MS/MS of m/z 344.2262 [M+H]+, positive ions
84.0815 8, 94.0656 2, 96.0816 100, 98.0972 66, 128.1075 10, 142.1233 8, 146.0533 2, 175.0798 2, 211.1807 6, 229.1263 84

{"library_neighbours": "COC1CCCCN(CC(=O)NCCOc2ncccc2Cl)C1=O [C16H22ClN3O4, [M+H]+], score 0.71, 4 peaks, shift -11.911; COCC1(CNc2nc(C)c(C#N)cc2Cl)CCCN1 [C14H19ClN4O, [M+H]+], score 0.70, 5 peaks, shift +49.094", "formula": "C16H27F2N5O", "smiles": "CC1CN(CC2CCCN2Cc2ncnn2CC(F)F)CC(C)O1", "instrument": "Bruker timsTOF Pro 2", "collision_energy": "40 eV", "ccs": "178.0"}
